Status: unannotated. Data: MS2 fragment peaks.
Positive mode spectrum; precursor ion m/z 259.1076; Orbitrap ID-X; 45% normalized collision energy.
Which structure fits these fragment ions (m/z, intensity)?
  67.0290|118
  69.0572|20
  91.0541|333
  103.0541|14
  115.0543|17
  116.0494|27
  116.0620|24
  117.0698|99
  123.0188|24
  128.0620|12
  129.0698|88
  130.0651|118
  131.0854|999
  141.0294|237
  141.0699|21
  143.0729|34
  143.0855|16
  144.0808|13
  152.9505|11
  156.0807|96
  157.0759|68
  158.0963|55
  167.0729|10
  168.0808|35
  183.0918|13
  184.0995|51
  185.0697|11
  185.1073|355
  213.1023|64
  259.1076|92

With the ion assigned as [M+H]+, the free molecule has mass 259.1076 - 1.0073 = 258.1003.
How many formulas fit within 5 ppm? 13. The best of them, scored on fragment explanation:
C12H16F2N2S +0.4 ppm, 75%
C14H14N2O3 -0.5 ppm, 99%
C6H16ClFN6O2 -1.6 ppm, 51%
C8H15N6O2P +3.5 ppm, 90%
C11H15FN2O4 -4.9 ppm, 63%
Alternative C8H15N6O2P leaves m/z 141.0294 unexplained; C14H14N2O3 annotates it as C5H5N2O3+.
The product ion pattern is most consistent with C14H14N2O3 (mass error -0.5 ppm, RDBE 9).
Fragment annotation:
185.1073 C12H13N2+, loss of C2H2O3
157.0759 C10H9N2+, loss of C4H6O3
141.0294 C5H5N2O3+, loss of C9H10
131.0854 C10H11+, loss of C4H4N2O3
130.0651 C9H8N+, loss of C5H7NO3
129.0698 C10H9+, loss of C4H6N2O3
117.0698 C9H9+, loss of C5H6N2O3
91.0541 C7H7+, loss of C7H8N2O3; benzyl/tropylium
67.0290 C3H3N2+, loss of C11H12O3
Likely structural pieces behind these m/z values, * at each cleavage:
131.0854 *CCC(C*)c1ccccc1
129.0698 *CCC(C*)c1ccccc1
91.0541 *C(*)c1ccccc1
Everything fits O=C(O)c1coc(N2CCC(c3ccccc3)C2)n1, a C14H14N2O3 molecule.
